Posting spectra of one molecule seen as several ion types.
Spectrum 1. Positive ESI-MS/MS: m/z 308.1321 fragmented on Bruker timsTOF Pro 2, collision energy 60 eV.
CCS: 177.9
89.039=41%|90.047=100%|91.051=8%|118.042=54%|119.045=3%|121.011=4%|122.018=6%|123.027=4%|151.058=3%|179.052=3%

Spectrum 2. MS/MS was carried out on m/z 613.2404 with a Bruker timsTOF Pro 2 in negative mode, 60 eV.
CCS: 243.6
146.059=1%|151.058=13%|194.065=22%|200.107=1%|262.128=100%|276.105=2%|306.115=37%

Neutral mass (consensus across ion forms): 307.1248 from 308.1321 as [M+H]+, 307.1238 from 613.2404 as [2M-H]-
{"formula": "C16H21NO3S", "fragments": "from the [M+H]+ precursor, 122.018 C7H6S+, 121.011 C7H5S+, 118.042 C8H6O+, 90.047 C7H6+, 89.039 C7H5+", "smiles": "CCSCc1ccc(C(=O)N2CCC(C)(C(=O)O)C2)cc1", "name": "1-{4-[(ethylsulfanyl)methyl]benzoyl}-3-methylpyrrolidine-3-carboxylic acid"}
